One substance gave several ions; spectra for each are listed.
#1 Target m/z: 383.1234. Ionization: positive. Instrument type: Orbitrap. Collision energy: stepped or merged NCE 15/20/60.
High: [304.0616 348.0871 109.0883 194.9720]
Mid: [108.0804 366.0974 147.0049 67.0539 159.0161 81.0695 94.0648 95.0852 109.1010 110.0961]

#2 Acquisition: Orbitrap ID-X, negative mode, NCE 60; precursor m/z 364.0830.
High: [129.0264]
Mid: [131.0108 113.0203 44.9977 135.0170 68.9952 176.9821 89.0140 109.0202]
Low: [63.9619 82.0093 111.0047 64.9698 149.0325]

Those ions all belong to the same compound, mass 365.0896 from 383.1234 as [M+NH4]+; 365.0903 from 364.0830 as [M-H]-.
Q: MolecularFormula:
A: C15H18F3NO4S
Q: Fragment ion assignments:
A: from the [M-H]- precursor, 131.0108 C6H2F3-, 113.0203 C6H3F2-, 109.0202 C2H7NO2S-, 63.9619 O2S-, 44.9977 CHO2-
Q: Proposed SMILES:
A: CC(CC(=O)O)C1CCCN(S(=O)(=O)c2ccc(F)c(F)c2F)C1
